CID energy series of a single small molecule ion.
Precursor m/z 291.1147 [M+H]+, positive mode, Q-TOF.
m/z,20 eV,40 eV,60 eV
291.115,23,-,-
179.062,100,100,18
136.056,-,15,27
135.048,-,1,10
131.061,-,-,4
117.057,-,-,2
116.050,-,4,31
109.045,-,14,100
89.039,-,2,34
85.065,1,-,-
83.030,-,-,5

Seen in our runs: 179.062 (C9H8FN2O+) tops the low-energy scan, 109.045 (C7H6F+) tops the high-energy scan.
What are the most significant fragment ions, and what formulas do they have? 179.062 C9H8FN2O+, 136.056 C8H7FN+, 116.050 C8H6N+, 109.045 C7H6F+. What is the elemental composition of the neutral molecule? C15H15FN2O3. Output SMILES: O=C(Nc1nc(-c2ccccc2F)co1)C1CCOCC1.
